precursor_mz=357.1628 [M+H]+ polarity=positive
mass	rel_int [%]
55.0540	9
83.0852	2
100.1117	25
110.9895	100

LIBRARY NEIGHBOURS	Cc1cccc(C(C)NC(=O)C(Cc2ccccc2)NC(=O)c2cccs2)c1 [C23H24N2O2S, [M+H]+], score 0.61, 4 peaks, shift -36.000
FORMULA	C20H24N2O2S
FRAGMENTS	110.9895 C5H3OS+, 100.1117 C6H14N+, 55.0540 C4H7+
SMILES	C1(C(C)C)CN(C(=O)C(Cc2ccccc2)NC(=O)c2cccs2)C1
INSTRUMENT	Orbitrap ID-X
COLLISION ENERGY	NCE 60%
